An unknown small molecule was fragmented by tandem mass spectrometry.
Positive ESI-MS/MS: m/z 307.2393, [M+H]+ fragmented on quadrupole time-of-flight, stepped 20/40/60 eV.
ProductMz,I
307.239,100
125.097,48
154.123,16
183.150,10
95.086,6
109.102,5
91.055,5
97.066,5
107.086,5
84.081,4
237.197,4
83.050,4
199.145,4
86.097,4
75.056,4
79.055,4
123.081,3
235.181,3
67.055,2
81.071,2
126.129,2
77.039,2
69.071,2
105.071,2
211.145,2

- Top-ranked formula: C18H30N2O2
- Write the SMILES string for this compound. CC1(C)C(NCC(=O)NCCC2=CCCCC2)C2CCOC21
